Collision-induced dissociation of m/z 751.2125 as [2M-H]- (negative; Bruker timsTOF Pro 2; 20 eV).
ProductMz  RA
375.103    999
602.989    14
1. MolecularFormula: C18H20N2O5S
